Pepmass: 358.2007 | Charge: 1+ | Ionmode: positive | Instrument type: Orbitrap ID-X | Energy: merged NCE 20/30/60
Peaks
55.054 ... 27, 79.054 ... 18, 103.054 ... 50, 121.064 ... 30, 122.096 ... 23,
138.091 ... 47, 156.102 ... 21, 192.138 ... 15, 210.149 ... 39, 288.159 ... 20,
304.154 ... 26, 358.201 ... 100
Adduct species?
[M]+
What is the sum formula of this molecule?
C21H28NO4+
Identified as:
cimetropium
Resolved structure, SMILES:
C[N+]1(CC2CC2)C2CC(OC(=O)C(CO)c3ccccc3)CC1C1OC12
